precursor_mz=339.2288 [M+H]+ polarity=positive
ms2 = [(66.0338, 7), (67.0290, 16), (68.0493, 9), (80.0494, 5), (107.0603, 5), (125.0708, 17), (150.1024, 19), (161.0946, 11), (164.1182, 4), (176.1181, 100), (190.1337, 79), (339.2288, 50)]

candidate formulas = C11H30N8O2S (+0.8 ppm), C19H26N6 (-1.1 ppm), C21H29F3 (-1.8 ppm), C16H32F2N2OS (+3.5 ppm); 11 CHNOPSFCl formulas within 5 ppm
formula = C19H26N6
groups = piperazine; pyrimidine
name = 2-cyclopropyl-4-[4-(4,6-dimethylpyrimidin-2-yl)piperazin-1-yl]-5,6-dimethylpyrimidine
smiles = c1(C)c(C)nc(C2CC2)nc1N1CCN(c2nc(C)cc(C)n2)CC1
instrument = Orbitrap ID-X, MSn scans merged into one pseudo-MS2
collision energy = stepped or merged NCE 20/40/45/60
